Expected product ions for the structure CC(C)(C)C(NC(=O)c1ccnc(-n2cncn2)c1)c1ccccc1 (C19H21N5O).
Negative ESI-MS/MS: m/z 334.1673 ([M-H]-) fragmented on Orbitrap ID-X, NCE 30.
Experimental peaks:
MZ,abundance
68.025,8
118.041,39
145.052,27
277.096,100
334.167,15
